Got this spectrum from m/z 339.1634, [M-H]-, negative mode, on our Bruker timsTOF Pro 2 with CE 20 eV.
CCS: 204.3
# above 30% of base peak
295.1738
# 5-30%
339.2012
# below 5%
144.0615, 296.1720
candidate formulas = C21H25ClN2 (+0.1 ppm), C16H22F2N4O2 (-1.2 ppm), C20H30Cl2 (-5.2 ppm), C18H25FO5 (+6.1 ppm), C16H25FN4OS (-7.7 ppm); 43 CHNOPSFCl formulas within 10 ppm
formula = C16H22F2N4O2
fragments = 295.1738 C15H21F2N4-
neutral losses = CO2 (carbon dioxide) to 295.1738
rdbe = 7
smiles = O=C(O)c1nnn(C2CCN(CC3CC=CCC3)CC2)c1C(F)F
